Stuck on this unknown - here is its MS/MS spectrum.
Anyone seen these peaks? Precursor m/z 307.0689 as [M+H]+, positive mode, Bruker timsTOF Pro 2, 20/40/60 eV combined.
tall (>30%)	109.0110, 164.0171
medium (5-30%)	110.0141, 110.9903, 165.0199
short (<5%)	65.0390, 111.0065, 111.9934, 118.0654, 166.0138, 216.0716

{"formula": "C13H14N4OS2", "smiles": "CCc1nnc(SCc2ncc(-c3cccs3)o2)n1C"}
